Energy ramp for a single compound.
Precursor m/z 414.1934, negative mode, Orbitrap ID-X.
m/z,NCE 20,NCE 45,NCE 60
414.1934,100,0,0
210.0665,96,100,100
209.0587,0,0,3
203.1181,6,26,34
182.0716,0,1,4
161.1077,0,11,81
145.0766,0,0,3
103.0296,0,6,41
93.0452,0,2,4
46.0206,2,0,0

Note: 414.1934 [C24H24N5O2-] is the top peak at low CE, replaced by 210.0665 [C12H8N3O-] once the energy is high.
Adduct: [M-H]-
Fragments: 210.0665 C12H8N3O-, 203.1181 C12H15N2O-, 161.1077 C10H13N2-, 103.0296 C6H3N2-
Formula: C24H25N5O2
Smiles: CC(=O)N1CC(C)(C)c2ccc(NC(=O)c3cccnc3NCc3ccncc3)cc21
